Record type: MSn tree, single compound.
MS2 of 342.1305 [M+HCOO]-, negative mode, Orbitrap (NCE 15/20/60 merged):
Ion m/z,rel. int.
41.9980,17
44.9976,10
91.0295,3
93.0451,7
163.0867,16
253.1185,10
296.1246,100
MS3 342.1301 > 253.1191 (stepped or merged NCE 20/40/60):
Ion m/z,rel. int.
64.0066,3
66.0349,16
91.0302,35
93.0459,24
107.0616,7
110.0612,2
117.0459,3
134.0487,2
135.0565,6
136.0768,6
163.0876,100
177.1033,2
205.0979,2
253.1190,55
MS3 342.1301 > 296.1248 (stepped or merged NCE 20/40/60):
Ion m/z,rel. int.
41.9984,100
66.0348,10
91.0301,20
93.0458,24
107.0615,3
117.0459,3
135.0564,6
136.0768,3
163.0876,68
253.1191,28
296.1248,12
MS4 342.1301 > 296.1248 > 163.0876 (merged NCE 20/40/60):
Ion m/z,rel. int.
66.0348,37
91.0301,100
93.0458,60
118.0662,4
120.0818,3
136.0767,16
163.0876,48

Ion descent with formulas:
C14H20N3O7- -(C2H3NO3)-> C12H17N2O4-
C14H20N3O7- -(CH2O2)-> C13H18N3O5-
What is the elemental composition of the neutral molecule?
C13H19N3O5
Inferred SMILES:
CC(C)C(=O)Nc1ccn(C2CC(O)C(CO)O2)c(=O)n1
